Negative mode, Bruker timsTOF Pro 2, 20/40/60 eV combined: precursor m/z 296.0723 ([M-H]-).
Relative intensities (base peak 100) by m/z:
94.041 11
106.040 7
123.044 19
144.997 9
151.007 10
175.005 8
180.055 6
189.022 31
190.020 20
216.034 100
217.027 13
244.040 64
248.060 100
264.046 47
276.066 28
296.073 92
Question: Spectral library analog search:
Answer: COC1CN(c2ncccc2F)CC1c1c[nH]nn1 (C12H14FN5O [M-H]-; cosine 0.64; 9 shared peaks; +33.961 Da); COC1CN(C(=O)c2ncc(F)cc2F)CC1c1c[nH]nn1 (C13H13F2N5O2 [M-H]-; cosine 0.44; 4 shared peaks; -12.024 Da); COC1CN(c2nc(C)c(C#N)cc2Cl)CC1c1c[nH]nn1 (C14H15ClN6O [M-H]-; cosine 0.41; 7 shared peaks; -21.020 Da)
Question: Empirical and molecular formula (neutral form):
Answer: C12H13ClFN5O
Question: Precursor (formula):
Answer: C12H12ClFN5O-
Question: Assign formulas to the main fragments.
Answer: 276.066 C12H11ClN5O-; 264.046 C11H8ClFN5-; 244.040 C11H7ClN5-; 217.027 C10H6ClN4-; 189.022 C10H6ClN2-; 151.007 C7H4ClN2-; 144.997 C5H3ClFN2-; 94.041 C4H4N3-
Question: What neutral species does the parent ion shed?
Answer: FH (hydrogen fluoride) to 276.066; CH4O (methanol) to 264.046
Question: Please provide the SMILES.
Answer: COC1CN(c2ncc(Cl)cc2F)CC1c1c[nH]nn1
Question: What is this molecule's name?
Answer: 5-chloro-3-fluoro-2-[(3S,4S)-3-methoxy-4-(1H-1,2,3-triazol-4-yl)pyrrolidin-1-yl]pyridine
